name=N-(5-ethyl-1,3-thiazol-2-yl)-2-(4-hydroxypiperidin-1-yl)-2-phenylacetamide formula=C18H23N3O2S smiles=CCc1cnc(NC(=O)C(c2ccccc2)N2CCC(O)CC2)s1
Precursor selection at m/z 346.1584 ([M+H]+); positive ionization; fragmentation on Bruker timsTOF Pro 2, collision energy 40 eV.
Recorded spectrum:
tall (> 30 %): [217.080 [C12H13N2S+], 190.123 [C12H16NO+]]
medium (5–30 %): [91.055 [C7H7+]]
short (≤ 5 %): [190.070]
Collision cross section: 187.5
